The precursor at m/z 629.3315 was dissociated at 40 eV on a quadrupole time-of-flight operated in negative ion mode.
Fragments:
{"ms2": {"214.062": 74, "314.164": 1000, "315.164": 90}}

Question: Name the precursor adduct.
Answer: [2M-H]-
Question: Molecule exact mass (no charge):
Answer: 315.1695
Question: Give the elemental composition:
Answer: C16H21N5O2
Question: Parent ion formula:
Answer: C32H41N10O4-
Question: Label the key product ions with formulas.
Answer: 314.164 C16H20N5O2-, 214.062 C11H8N3O2-
Question: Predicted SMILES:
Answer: CCN1CCN(C(=O)c2cc(C)nc(O)c2)CC1c1ncc[nH]1
Question: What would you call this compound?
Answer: 4-[4-ethyl-3-(1H-imidazol-2-yl)piperazine-1-carbonyl]-6-methylpyridin-2-ol
